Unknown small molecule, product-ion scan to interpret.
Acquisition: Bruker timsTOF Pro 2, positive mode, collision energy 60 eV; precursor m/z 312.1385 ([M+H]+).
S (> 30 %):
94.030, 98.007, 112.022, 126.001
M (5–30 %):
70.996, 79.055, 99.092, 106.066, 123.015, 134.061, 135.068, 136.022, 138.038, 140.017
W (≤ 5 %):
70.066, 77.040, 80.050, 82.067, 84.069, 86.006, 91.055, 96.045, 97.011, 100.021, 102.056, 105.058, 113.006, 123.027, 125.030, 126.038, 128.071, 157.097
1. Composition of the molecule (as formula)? C14H21N3O3S
2. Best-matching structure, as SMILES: O=C(CO)N1CCN(Cc2cnc(C3CCCO3)s2)CC1
3. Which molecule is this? 2-hydroxy-1-(4-{[2-(oxolan-2-yl)-1,3-thiazol-5-yl]methyl}piperazin-1-yl)ethan-1-one
